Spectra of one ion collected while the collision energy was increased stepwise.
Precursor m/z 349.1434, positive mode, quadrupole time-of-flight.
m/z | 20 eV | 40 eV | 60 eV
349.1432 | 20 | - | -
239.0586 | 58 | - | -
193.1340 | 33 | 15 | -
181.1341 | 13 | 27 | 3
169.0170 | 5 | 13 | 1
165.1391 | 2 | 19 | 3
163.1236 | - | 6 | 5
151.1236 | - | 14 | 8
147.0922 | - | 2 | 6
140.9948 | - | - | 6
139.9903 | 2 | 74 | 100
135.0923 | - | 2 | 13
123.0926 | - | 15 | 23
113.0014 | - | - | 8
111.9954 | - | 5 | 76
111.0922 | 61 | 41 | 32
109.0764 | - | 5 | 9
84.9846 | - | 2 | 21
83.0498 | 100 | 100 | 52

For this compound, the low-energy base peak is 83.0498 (C5H7O+) and the high-energy base peak is 139.9903 (C6H3ClNO+).
adduct: [M+H]+
formula: C17H21ClN4O2
smiles: Cc1nn(C)c(C)c1C1OCCC1CNC(=O)c1ccncc1Cl
